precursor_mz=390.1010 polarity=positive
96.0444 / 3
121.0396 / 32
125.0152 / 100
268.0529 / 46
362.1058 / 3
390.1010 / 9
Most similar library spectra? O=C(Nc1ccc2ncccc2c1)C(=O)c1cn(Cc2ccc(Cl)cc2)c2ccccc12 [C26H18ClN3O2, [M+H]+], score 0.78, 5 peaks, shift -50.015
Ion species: [M+H]+
Candidate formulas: C9H15ClF3N9O3 (-0.3 ppm), C22H16ClN3O2 (+1.6 ppm), C20H12FN5O3 (+3.4 ppm), C12H22ClFN3O6P (+4.7 ppm); 75 CHNOPSFCl formulas within 5 ppm
Suggest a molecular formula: C22H16ClN3O2
Main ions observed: 268.0529 C16H11ClNO+; 125.0152 C7H6Cl+; 121.0396 C6H5N2O+
Classification: Indoles and derivatives / N-alkylindoles
SMILES: O=C(Nc1ccncc1)C(=O)c1cn(Cc2ccc(Cl)cc2)c2ccccc12
What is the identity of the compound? Indibulin
Instrument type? Orbitrap ID-X
Which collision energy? merged NCE 20/30/60
